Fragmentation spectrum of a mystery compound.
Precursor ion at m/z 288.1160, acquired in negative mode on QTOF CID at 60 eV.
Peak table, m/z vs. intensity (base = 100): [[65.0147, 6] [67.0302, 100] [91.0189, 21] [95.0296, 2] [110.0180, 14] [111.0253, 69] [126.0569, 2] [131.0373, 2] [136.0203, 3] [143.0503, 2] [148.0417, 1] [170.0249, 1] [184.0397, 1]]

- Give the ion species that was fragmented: [M-H]-
- what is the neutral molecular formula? C15H16FN3O2
- Which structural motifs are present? amide, phenol, benzene ring, piperidine, pyrazole, aryl fluoride
- Assigned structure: O=C(c1c(O)cccc1F)N1CCCC(n2cccn2)C1
